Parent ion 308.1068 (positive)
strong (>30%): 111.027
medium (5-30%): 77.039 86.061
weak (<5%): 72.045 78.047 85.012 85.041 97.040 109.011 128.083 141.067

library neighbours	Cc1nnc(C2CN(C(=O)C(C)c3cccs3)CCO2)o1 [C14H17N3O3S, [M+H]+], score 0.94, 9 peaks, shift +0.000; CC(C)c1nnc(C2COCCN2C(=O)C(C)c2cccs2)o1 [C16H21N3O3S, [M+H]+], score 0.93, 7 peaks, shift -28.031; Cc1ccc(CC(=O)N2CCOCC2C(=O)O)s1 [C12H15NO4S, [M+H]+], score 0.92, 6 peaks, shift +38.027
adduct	[M+H]+
candidate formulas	C22H13NO (-0.6 ppm), C14H17N3O3S (+1.5 ppm), C13H22ClNO3S (-4.5 ppm); 46 CHNOPSFCl formulas within 10 ppm
formula	C14H17N3O3S
smiles	C1CN(C(=O)C(C)c2ccsc2)CC(c2nnc(C)o2)O1
instrument	Bruker timsTOF Pro 2
collision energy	60 eV
ccs	165.0
